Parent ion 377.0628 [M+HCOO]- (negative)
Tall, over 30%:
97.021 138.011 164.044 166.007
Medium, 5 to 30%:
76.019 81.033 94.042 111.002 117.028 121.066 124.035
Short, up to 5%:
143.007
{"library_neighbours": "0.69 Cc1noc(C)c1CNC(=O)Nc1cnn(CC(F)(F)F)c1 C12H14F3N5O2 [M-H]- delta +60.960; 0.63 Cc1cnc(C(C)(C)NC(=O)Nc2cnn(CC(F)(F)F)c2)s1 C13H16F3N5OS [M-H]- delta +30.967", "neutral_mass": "332.0652", "formula": "C13H12ClF3N4O", "smiles": "O=C(NCc1ccc(Cl)cc1)Nc1cnn(CC(F)(F)F)c1", "name": "1-[(4-chlorophenyl)methyl]-3-[1-(2,2,2-trifluoroethyl)-1H-pyrazol-4-yl]urea", "instrument": "Bruker timsTOF Pro 2", "collision_energy": "40 eV", "ccs": "253.8"}
